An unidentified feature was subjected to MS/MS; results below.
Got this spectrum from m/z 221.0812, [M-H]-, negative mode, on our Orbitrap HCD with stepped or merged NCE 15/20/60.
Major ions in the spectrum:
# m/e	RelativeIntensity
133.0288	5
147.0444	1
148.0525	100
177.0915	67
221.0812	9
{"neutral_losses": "CO2 (carbon dioxide) to 177.0915", "formula": "C12H14O4", "groups": "carboxylic acid, benzene ring", "smiles": "CCOc1ccc2c(c1)CC(C(=O)O)CO2", "name": "6-ethoxy-3,4-dihydro-2H-1-benzopyran-3-carboxylic acid"}
